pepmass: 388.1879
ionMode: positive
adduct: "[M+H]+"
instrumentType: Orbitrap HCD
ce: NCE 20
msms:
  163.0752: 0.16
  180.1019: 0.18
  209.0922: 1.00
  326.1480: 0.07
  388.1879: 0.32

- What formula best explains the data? C20H25N3O5
- Translate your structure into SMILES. O=C(CCN1C(=O)NC2(CCCC2)C1=O)NCCc1ccc2c(c1)OCCO2
